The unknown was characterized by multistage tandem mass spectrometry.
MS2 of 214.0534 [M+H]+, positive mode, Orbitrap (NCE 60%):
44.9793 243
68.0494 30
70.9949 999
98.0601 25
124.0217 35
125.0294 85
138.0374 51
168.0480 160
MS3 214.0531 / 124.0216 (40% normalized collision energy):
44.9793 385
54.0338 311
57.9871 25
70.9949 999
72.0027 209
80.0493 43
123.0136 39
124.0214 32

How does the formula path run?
C9H12NO3S+, minus C3H6O3 gives C6H6NS+
FORMULA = C9H11NO3S
SMILES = C1CC(c2nc(CC(=O)O)cs2)CO1
